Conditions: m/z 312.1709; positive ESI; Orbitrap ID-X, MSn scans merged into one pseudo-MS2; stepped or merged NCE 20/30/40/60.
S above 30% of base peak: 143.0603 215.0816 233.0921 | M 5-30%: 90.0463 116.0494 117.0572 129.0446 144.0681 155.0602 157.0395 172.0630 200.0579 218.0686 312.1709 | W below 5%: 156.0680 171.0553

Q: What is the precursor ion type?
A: [M+H-H2O]+
Q: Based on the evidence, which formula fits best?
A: C18H23N3O3
Q: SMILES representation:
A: c1cc(OC)c(-n2ccc(C(=O)N(C)CC(O)C3CC3)n2)cc1C
